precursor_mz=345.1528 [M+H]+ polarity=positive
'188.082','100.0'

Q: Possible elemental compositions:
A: C17H25FO4S (-0.7 ppm), C18H18F2N4O (+1.9 ppm), C12H28N2O5S2 (+4.5 ppm); 65 CHNOPSFCl formulas within 10 ppm
Q: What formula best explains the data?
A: C18H18F2N4O
Q: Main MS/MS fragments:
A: 188.082 C10H10N3O+
Q: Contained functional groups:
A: amide, benzene ring, pyrazole, pyrimidine, aryl fluoride
Q: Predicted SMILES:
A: Cc1cc(C)n2nc(C)c(C(=O)N(C)Cc3ccc(F)c(F)c3)c2n1
Q: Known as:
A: N-[(3,4-difluorophenyl)methyl]-N,2,5,7-tetramethylpyrazolo[1,5-a]pyrimidine-3-carboxamide
Q: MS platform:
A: Bruker timsTOF Pro 2
Q: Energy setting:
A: 20 eV
Q: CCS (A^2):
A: 178.4
